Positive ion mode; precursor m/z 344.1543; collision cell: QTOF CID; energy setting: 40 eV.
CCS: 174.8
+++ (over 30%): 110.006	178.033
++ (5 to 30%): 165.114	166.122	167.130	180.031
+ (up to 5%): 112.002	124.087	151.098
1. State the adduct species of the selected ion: [M+H]+
2. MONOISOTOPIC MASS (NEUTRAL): 343.1467
3. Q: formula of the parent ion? C17H22N5OS+
4. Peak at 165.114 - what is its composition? C8H13N4+
5. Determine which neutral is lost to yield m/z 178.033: C8H14N4
6. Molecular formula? C17H21N5OS
7. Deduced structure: Cc1oc(-c2ccsc2)nc1CN1CCn2c(nnc2C(C)C)C1
